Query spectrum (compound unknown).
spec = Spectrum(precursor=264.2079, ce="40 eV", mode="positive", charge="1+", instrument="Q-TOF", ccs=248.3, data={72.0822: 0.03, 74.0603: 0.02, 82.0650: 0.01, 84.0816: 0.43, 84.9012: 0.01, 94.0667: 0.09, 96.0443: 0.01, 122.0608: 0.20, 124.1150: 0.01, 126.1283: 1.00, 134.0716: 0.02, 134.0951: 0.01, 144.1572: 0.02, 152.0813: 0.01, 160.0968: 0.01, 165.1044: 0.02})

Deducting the [M+H]+ adduct from the precursor gives 264.2079 - 1.0073 = 263.2006 Da.
6 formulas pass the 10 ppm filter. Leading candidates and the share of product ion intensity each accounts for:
C12H26FN3O2 -1.1 ppm, 93%
C15H25N3O +3.3 ppm, 96%
C8H22FN9 +9.1 ppm, 79%
Result: C15H25N3O (+3.3 ppm, RDBE 5). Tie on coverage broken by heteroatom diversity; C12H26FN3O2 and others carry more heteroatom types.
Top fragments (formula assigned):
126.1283 C8H16N+, loss of C7H10N2O
122.0608 C7H8NO+, loss of C8H18N2
94.0667 C6H8N+, loss of C9H18N2O
84.0816 C5H10N+, loss of C10H16N2O; tetrahydropyridinium (piperidine type)
72.0822 C4H10N+, loss of C11H16N2O
Fragment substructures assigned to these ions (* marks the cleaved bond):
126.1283 *C1CCN(C(C)C)CC1
122.0608 *Cc1nc(C)ccc1O
94.0667 *c1ccc(C)nc1*
This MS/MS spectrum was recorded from Cc1ccc(O)c(CNC2CCN(C(C)C)CC2)n1, which has the formula C15H25N3O.
